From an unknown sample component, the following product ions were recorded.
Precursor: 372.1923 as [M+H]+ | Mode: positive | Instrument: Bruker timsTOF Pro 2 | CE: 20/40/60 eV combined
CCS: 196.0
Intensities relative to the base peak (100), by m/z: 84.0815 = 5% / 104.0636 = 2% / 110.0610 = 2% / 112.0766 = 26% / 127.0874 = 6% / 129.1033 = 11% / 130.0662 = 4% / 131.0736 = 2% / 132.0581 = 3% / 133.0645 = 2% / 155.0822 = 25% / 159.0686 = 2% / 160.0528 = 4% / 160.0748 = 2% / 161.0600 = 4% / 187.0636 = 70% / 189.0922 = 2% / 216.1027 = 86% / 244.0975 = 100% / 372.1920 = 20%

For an [M+H]+ ion, the uncharged species has mass 372.1923 - 1.0073 = 371.1850 Da.
10 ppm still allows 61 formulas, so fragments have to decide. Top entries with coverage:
C20H25N3O4 +1.4 ppm, 100%
C15H26ClN7O2 +3.7 ppm, 100%
C14H26N7O3P +4.2 ppm, 100%
Candidate C20H25N3O4 preferred (+1.4 ppm, RDBE 10); candidates such as C15H26ClN7O2 achieve the same coverage only with more heteroatom kinds.
Fragment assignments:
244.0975 C14H14NO3+, loss of C6H12N2O
216.1027 C13H14NO2+, loss of C7H12N2O2
187.0636 C11H9NO2+, loss of C9H17N2O2
155.0822 C7H11N2O2+, loss of C13H15NO2
129.1033 C6H13N2O+, loss of C14H13NO3
127.0874 C6H11N2O+, loss of C14H15NO3
112.0766 C6H10NO+, loss of C14H16N2O3
Candidate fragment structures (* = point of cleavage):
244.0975 *C(=O)c1cc2c(OCC)cc3c(c2[nH]1)OC(C)C3
216.1027 *c1cc2c(OCC)cc3c(c2[nH]1)OC(C)C3
187.0636 *Oc1cc2c(c3[nH]c(*)cc13)OC(C)C2
155.0822 *C(=O)N1CCC(C(N)=O)CC1
Best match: 1-{5-ethoxy-2-methyl-2H,3H,8H-furo[3,2-g]indole-7-carbonyl}piperidine-4-carboxamide (C20H25N3O4), SMILES C(=O)(c1cc2c(OCC)cc3c(c2[nH]1)OC(C)C3)N1CCC(C(N)=O)CC1
